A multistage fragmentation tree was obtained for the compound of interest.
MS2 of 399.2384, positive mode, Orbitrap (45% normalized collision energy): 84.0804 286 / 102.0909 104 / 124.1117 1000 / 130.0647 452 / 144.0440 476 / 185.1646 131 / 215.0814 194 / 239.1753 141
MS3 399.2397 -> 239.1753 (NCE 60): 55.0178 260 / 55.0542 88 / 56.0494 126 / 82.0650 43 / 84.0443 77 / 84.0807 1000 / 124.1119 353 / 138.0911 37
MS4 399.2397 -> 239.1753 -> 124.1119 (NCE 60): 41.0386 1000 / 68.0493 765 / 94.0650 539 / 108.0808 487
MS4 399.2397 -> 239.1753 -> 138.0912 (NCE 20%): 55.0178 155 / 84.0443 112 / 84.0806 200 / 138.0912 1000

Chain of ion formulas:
C22H31N4O3+ -(C9H8N2O)-> C13H23N2O2+ -(C5H9NO2)-> C8H14N+
C22H31N4O3+ -(C9H8N2O)-> C13H23N2O2+ -(C5H11NO)-> C8H12NO+
ADDUCT	[M+H]+
FORMULA	C22H30N4O3
SMILES	c1c(C(=O)NCCC(=O)N2CCC(N3CCC(C)(O)C3)CC2)[nH]c2ccccc12
